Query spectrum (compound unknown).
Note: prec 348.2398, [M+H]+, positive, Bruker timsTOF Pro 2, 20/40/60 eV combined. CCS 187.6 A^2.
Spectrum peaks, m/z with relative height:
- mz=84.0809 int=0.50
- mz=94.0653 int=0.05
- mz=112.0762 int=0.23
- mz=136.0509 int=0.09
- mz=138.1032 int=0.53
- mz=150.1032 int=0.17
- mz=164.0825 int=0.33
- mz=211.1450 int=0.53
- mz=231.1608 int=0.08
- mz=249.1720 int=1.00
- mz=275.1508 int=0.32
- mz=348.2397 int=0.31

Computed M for [M+H]+: 348.2398 - 1.0073 = 347.2325
There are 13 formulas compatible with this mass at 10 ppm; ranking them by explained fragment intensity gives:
C18H29N5O2 +1.1 ppm, 100%
C13H30ClN9 +3.6 ppm, 93%
C16H34N3O3P -3.6 ppm, 85%
The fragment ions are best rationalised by C18H29N5O2 (delta +1.1 ppm, RDBE 7).
Interpretation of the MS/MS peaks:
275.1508 C14H19N4O2+, loss of C4H11N
249.1720 C13H21N4O+, loss of C5H9NO
211.1450 C11H19N2O2+, loss of C7H11N3
164.0825 C8H10N3O+, loss of C10H20N2O
150.1032 C8H12N3+, loss of C10H18N2O2
138.1032 C7H12N3+, loss of C11H18N2O2
136.0509 C6H6N3O+, loss of C12H24N2O
112.0762 C6H10NO+, loss of C12H20N4O
84.0809 C5H10N+, loss of C13H20N4O2; tetrahydropyridinium (piperidine type)
Product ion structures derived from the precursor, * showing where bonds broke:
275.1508 *C(=O)N1CCCC(C(=O)Nc2[nH]nc(C3CC3)c2C)C1
249.1720 *N1CCCC(C(=O)Nc2[nH]nc(C3CC3)c2C)C1
211.1450 *C(=O)C1CCCN(C(=O)NCC(C)C)C1
164.0825 *C(=O)Nc1[nH]nc(C2CC2)c1C
Answer: C18H29N5O2, Cc1c(C2CC2)n[nH]c1NC(=O)C1CCCN(C(=O)NCC(C)C)C1
